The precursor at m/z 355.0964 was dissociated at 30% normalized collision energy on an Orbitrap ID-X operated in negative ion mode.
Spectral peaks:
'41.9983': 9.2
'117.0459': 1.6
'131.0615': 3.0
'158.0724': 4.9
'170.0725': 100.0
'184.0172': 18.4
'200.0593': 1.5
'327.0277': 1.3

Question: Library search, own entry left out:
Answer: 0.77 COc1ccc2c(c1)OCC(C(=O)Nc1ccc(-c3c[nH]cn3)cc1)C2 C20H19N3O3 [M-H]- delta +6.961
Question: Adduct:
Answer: [M-H]-
Question: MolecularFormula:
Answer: C18H17ClN4O2
Question: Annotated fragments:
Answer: 184.0172 C8H7ClNO2-; 170.0725 C10H8N3-; 158.0724 C9H8N3-; 41.9983 CNO-
Question: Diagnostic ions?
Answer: 41.9983 = cyanate
Question: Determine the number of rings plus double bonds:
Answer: 12
Question: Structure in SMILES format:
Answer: COc1cc(Cl)cc(C(=O)NCCc2cnn(-c3ccccc3)n2)c1
